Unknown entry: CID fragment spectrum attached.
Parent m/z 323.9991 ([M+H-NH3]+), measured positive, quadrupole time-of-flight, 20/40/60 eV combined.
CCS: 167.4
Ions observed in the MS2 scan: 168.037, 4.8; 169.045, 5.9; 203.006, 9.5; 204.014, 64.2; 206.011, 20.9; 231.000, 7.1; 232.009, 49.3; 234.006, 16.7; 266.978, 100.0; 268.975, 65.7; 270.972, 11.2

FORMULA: C15H11Cl2FN2O2
SMILES: c1(C(=O)NCC(N)=O)ccc(F)cc1-c1ccc(Cl)c(Cl)c1
NAME: 2-({3',4'-dichloro-5-fluoro-[1,1'-biphenyl]-2-yl}formamido)acetamide
